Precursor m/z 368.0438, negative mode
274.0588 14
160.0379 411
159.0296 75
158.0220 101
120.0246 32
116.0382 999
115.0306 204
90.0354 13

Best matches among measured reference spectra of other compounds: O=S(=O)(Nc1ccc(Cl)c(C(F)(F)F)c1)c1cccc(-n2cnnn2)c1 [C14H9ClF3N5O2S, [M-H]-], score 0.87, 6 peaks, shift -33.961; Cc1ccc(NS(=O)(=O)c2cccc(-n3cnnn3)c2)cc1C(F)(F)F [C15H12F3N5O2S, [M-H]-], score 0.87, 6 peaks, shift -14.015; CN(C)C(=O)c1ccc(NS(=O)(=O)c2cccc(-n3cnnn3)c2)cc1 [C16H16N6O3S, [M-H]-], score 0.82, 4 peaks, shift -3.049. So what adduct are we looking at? [M-H]-. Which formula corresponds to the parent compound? C14H10F3N5O2S. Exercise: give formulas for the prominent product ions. 160.0379 C7H5F3N-, 158.0220 C7H3F3N-, 120.0246 C7H3FN-. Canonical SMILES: O=S(=O)(Nc1cccc(C(F)(F)F)c1)c1cccc(-n2cnnn2)c1. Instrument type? Bruker timsTOF Pro 2. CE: 60 eV. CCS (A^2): 174.1.
